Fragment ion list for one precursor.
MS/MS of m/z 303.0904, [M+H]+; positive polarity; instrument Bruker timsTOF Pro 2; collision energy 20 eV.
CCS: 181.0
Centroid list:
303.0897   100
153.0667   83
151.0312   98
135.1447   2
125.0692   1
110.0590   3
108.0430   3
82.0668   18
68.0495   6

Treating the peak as [M+H]+ leaves a neutral of 303.0904 - 1.0073 = 302.0831 Da.
Mass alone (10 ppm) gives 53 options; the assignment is C16H15ClN2O2, error +3.0 ppm, RDBE 10.
My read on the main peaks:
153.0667 C7H9N2O2+, loss of C9H7Cl
151.0312 C9H8Cl+, loss of C7H8N2O2
82.0668 C5H8N+, loss of C11H8ClNO2
68.0495 C4H6N+, loss of C12H10ClNO2
Suggested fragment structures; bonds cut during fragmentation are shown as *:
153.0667 *NC(=O)c1cc(C2CC2)no1
151.0312 *C1CCc2cc(Cl)ccc21
Assigned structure O=C(NC1CCc2cc(Cl)ccc21)c1cc(C2CC2)no1; molecular formula C16H15ClN2O2.
